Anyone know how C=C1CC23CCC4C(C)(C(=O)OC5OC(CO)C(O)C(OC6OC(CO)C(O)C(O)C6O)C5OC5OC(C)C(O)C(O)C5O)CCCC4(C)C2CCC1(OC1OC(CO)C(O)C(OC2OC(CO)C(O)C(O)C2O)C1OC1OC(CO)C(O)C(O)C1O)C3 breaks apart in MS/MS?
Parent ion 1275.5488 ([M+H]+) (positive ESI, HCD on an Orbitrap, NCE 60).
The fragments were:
30-100%: [71.0487 [C4H7O+], 85.0279 [C4H5O2+]]
5-30%: [69.0334 [C4H5O+], 83.0487 [C5H7O+], 97.0279 [C5H5O2+]]
